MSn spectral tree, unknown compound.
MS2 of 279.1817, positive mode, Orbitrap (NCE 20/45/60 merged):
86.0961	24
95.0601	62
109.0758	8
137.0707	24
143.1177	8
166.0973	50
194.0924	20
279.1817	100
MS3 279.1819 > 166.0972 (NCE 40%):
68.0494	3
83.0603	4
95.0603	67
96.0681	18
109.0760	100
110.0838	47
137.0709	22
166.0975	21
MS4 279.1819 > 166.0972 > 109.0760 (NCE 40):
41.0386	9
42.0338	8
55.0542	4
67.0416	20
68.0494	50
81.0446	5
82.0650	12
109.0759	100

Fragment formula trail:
C14H23N4O2+ -(C6H11NO)-> C8H12N3O+ -(C2H3NO)-> C6H9N2+
1. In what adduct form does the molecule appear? [M+H]+
2. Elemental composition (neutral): C14H22N4O2
3. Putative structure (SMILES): Cn1cncc1CCC(=O)NCC(=O)N1CCCCC1
